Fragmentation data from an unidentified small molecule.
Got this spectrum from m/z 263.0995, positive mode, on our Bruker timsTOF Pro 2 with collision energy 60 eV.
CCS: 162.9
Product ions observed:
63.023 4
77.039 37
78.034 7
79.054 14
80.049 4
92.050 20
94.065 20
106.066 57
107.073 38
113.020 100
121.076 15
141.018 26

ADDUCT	[M+H]+
NEUTRAL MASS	262.0918
FORMULA	C14H12F2N2O
RDBE	9
SMILES	c1c(F)cc(F)cc1C(=O)NCc1ccc(C)nc1
